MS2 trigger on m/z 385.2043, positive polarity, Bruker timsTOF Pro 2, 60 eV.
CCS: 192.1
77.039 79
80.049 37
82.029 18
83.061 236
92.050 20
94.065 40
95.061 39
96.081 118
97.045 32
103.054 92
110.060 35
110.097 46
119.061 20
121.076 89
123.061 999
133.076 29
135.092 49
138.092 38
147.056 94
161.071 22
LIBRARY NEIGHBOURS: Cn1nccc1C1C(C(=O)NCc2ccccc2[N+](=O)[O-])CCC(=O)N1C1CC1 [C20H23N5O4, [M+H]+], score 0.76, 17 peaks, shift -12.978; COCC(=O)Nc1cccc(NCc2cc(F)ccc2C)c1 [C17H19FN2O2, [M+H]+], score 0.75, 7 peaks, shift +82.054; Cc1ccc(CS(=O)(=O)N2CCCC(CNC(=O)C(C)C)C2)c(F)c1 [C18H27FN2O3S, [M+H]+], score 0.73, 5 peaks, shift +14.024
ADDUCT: [M+H]+
FORMULA: C21H25FN4O2
RDBE: 11
SMILES: Cc1cc(CNC(=O)C2CCC(=O)N(C3CC3)C2c2ccnn2C)ccc1F
